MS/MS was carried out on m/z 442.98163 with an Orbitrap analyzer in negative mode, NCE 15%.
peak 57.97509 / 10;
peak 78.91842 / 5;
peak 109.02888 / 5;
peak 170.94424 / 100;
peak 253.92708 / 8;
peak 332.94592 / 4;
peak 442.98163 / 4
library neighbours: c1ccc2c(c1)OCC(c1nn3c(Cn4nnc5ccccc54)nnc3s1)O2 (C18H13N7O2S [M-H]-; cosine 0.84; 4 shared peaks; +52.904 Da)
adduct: [M-H]-
formula: C18H13BrN4O3S
fragments: 332.94592 C12H6BrN4OS-, 109.02888 C6H5O2-, 78.91842 Br-
diagnostic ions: 78.91842 = bromide
groups: benzene ring, aryl bromide
smiles: Brc1ccc(OCc2nnc3sc(C4COc5ccccc5O4)nn23)cc1
